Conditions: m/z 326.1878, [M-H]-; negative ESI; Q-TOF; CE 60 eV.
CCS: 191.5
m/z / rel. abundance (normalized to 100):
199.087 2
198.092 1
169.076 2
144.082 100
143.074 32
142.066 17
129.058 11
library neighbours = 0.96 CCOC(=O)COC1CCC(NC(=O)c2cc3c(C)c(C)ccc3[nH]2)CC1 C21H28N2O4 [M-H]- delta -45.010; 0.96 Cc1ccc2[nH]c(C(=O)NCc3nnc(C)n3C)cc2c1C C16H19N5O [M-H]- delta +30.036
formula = C19H25N3O2
fragments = 144.082 C10H10N-; 143.074 C10H9N-; 142.066 C10H8N-; 129.058 C9H7N-
smiles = Cc1ccc2[nH]c(C(=O)NCC3CN(C4CC4)CCO3)cc2c1C
